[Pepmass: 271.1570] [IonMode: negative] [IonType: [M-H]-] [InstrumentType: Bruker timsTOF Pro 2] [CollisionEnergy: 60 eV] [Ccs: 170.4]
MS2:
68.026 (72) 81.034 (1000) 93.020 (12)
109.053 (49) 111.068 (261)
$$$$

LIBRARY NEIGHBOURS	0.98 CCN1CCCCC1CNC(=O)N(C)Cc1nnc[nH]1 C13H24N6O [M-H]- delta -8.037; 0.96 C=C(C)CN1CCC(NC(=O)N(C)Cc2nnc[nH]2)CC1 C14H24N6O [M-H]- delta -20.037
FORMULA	C15H20N4O
FRAGMENTS	111.068 C4H7N4-; 109.053 C4H5N4-; 68.026 C2H2N3-
SMILES	c1(CC(=O)N(C)Cc2nnc[nH]2)c(C)cc(C)cc1C
